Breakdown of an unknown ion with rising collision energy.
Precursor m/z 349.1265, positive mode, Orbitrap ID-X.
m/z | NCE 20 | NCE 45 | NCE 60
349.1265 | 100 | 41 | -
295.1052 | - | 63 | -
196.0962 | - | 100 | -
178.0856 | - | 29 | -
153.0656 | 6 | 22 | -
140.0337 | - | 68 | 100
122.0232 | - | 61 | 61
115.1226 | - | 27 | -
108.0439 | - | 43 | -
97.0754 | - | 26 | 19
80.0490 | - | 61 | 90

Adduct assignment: [M+Na]+
Fragment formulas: 108.0439 C6H6NO+; 80.0490 C5H6N+
Which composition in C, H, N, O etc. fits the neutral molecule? C17H18N4O3
Structure, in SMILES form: CC(C)Cn1cccc(-c2nc(Cn3ccccc3=O)no2)c1=O
